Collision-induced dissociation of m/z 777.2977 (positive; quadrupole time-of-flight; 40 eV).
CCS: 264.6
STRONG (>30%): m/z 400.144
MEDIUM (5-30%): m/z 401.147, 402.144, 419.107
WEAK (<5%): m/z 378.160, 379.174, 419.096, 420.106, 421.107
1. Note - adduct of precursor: [2M+Na]+
2. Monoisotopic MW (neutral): 377.1540
3. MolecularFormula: C22H20FN3O2
